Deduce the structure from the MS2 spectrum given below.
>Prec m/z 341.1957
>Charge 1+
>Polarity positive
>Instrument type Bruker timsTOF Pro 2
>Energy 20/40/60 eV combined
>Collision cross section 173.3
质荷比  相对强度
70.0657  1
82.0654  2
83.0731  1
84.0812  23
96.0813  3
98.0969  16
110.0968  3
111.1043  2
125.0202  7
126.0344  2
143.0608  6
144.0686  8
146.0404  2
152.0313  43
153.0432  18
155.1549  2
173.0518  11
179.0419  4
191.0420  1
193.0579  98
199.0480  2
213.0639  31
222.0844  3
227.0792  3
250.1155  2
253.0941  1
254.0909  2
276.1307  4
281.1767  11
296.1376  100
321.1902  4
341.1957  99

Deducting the [M+H]+ adduct from the precursor gives 341.1957 - 1.0073 = 340.1884 Da.
10 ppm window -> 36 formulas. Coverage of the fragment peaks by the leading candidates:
C12H21FN10O +0.1 ppm, 68%
C12H29FN6S2 +1.5 ppm, 85%
C12H29N4O5P +2.5 ppm, 79%
C17H23F3N4 +2.8 ppm, 88%
C11H25FN6O5 +4.0 ppm, 77%
C17H23F3N4 was retained as the molecular formula: +2.8 ppm, RDBE 7, best fragment agreement.
The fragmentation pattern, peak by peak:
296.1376 C15H17F3N3+, loss of dimethylamine or ethylamine (C2H7N)
213.0639 C10H8F3N2+, loss of C7H16N2
193.0579 C10H7F2N2+, loss of C7H17FN2
153.0432 C10H5N2+, loss of C7H19F3N2
152.0313 C8H4F2N+, loss of C9H20FN3
98.0969 C6H12N+, loss of C11H12F3N3
84.0812 C5H10N+, loss of C12H14F3N3; tetrahydropyridinium (piperidine type)
Explained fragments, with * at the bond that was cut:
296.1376 *C1CCN(CCNc2ccc(C(F)(F)F)c(C#N)c2)CC1
213.0639 *CCNc1ccc(C(F)(F)F)c(C#N)c1
On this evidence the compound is 5-({2-[4-(dimethylamino)piperidin-1-yl]ethyl}amino)-2-(trifluoromethyl)benzonitrile (C17H23F3N4), SMILES CN(C)C1CCN(CCNc2ccc(C(F)(F)F)c(C#N)c2)CC1.
Isomeric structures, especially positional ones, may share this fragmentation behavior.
